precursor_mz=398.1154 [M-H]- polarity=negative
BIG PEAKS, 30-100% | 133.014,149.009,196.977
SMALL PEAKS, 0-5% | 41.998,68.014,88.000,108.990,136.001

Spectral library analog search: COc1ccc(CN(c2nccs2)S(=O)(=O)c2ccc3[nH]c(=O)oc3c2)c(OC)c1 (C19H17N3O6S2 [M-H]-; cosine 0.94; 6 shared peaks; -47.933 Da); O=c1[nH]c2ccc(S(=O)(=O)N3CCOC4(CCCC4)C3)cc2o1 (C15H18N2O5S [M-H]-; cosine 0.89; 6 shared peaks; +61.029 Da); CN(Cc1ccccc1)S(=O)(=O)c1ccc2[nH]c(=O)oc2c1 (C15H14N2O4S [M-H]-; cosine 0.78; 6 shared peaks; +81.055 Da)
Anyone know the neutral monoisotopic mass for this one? 399.1228
Formula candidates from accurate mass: C18H20F3N3O2S (-0.4 ppm), C13H23F6N3S2 (-2.7 ppm), C14H23ClFN3O7 (+4.6 ppm), C23H17F4NO (-4.9 ppm); 74 CHNOPSFCl formulas within 5 ppm
Give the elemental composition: C18H20F3N3O2S
Main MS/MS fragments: 196.977 C5H2F3NO2S-
Please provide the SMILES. Cc1ccc2c(c1)C1CN(C)CCC1N2S(=O)(=O)c1c[nH]c(C(F)(F)F)c1
Instrument: Orbitrap ID-X
Energy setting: NCE 45
